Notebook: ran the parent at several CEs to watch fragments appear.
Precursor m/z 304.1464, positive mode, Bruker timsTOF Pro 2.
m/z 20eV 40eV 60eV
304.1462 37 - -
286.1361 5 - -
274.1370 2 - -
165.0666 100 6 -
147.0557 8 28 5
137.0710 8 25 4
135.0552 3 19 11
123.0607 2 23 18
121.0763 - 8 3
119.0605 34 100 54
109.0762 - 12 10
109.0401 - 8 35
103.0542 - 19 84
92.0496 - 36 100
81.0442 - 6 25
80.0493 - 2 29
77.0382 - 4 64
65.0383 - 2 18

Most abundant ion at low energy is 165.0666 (C8H9N2O2+); at high energy it is 92.0496 (C6H6N+).
ADDUCT	[M+H]+
FRAGMENTS	165.0666 C8H9N2O2+; 147.0557 C8H7N2O+; 137.0710 C7H9N2O+; 135.0552 C7H7N2O+; 123.0607 C8H8F+; 119.0605 C7H7N2+; 109.0762 C6H9N2+; 109.0401 C5H5N2O+
FORMULA	C16H18FN3O2
SMILES	O=C(NCCc1cccc(F)c1)c1c[nH]nc1C1CCOC1
